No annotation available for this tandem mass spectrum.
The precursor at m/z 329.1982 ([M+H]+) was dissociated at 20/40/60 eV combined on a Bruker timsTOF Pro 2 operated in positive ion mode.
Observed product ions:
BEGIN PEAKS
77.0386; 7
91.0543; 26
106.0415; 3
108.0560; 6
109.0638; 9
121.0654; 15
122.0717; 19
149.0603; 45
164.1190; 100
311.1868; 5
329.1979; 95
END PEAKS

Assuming [M+H]+, what neutral mass results? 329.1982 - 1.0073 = 328.1909 Da.
Formula: C18H24N4O2, +3.0 ppm, RDBE 9 (one of 28 candidates at 10 ppm).
Here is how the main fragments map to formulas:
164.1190 C9H14N3+, loss of C9H11NO2
149.0603 C9H9O2+, loss of C9H16N4
122.0717 C6H8N3+, loss of C12H17NO2
121.0654 C8H9O+, loss of C10H16N4O
91.0543 C7H7+, loss of C11H18N4O2
Hit: 3-methoxy-4-methyl-N-(2-{5H,6H,7H,8H,9H-[1,2,4]triazolo[4,3-a]azepin-3-yl}ethyl)benzamide, C18H24N4O2, COc1cc(C(=O)NCCc2nnc3n2CCCCC3)ccc1C
